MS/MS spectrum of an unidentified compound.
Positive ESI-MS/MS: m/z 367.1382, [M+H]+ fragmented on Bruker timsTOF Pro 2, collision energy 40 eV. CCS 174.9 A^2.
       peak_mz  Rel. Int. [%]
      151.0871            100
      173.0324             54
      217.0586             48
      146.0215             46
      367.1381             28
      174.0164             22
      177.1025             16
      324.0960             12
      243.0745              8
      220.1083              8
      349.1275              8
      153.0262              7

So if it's [M+H]+, the molecule itself is 367.1382 - 1.0073 = 366.1309 Da.
formula_candidates=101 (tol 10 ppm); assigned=C17H17F3N4O2; error=+1.5 ppm; rdbe=10
Reading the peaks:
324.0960 C15H13F3N3O2+, loss of C2H5N
243.0745 C11H10F3N2O+, loss of C6H8N2O
220.1083 C11H14N3O2+, loss of C6H4F3N
217.0586 C9H8F3N2O+, loss of C8H10N2O
177.1025 C10H13N2O+, loss of C7H5F3N2O
174.0164 C7H3F3NO+, loss of C10H15N3O
173.0324 C7H4F3N2+, loss of C10H14N2O2
151.0871 C8H11N2O+, loss of C9H7F3N2O
146.0215 C6H3F3N+, loss of C11H15N3O2
Which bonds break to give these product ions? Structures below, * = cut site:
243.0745 *CCN(CC*)C(=O)c1ncccc1C(F)(F)F
220.1083 *C(=O)N1CCN(c2cc(OC)ccn2)CC1
177.1025 *CCN(CC*)c1cc(OC)ccn1
174.0164 *C(=O)c1ncccc1C(F)(F)F
With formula C17H17F3N4O2, the structure that explains the spectrum is C1CN(C(=O)c2ncccc2C(F)(F)F)CCN1c1cc(OC)ccn1.
